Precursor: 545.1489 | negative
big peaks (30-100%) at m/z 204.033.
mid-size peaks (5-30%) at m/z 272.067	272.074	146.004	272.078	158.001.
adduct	[2M-H]-
formula	C10H15N3O4S
precursor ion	C20H29N6O8S2-
groups	carboxylic acid, sulfonamide, imidazole
smiles	O=C(O)C1(CNS(=O)(=O)c2c[nH]cn2)CCCC1
instrument	Bruker timsTOF Pro 2
collision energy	40 eV
ccs	215.9
